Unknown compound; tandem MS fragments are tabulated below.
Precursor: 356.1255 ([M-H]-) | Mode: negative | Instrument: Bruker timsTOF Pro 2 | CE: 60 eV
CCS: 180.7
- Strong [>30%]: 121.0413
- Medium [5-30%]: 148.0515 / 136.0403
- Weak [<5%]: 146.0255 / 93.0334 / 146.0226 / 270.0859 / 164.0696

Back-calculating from [M-H]-, 356.1255 + 1.0073 yields a neutral mass of 357.1328 Da.
Within 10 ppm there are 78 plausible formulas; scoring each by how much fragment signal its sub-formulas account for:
C18H19N3O5 +0.9 ppm, 100%
C15H20FN3O6 -2.3 ppm, 100%
C13H20ClN7O3 +3.3 ppm, 100%
C12H20N7O4P +3.7 ppm, 100%
C13H20ClF4N5 -4.4 ppm, 100%
Parsimony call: C18H19N3O5 (+0.9 ppm, RDBE 11) beats C15H20FN3O6, which covers the fragments equally but needs more heteroatom kinds.
Fragments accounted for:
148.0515 C7H6N3O-, loss of C11H12O4
136.0403 C7H6NO2-, loss of C11H12N2O3
121.0413 C6H5N2O-, loss of C12H13NO4
Putative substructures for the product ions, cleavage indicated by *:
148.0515 *Oc1ncnc2c1CN(*)CC2
121.0413 *c1ncnc(OCC)c1*
Confirmed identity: 2-(3-{4-ethoxy-5H,6H,7H,8H-pyrido[4,3-d]pyrimidine-6-carbonyl}phenoxy)acetic acid, C18H19N3O5, c1(OCC(=O)O)cccc(C(=O)N2CCc3ncnc(OCC)c3C2)c1
